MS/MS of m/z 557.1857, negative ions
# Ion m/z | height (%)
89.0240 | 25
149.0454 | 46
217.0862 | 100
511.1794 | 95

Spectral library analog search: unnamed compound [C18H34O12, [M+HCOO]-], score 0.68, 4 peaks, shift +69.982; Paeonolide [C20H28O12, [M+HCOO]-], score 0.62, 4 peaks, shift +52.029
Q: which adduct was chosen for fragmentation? [M+HCOO]-
Monoisotopic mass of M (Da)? 512.1894
Molecular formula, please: C24H32O12
Can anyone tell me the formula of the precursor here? C25H33O14-
Assigned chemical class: Organic oxygen compounds > Organooxygen compounds > Carbohydrates and carbohydrate conjugates
Write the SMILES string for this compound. C=C(COC1OC(COC2OCC(O)(CO)C2O)C(O)C(O)C1O)C1Cc2cc(C(C)=O)ccc2O1
MS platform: Orbitrap ID-X
Collision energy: NCE 20%
